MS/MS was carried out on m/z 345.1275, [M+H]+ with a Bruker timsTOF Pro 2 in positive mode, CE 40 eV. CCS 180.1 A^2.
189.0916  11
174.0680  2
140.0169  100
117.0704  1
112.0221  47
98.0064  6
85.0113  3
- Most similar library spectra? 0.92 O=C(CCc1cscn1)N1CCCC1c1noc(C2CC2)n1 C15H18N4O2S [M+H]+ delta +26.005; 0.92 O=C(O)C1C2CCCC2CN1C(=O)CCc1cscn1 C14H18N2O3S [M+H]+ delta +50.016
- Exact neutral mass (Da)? 344.1195
- Which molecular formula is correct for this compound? C18H20N2O3S
- Key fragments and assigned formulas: 189.0916 C12H13O2+; 140.0169 C6H6NOS+; 112.0221 C5H6NS+
- Calc. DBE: 10
- Structure, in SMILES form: O=C(CCc1cscn1)N1CCCC1c1cccc2c1OCCO2
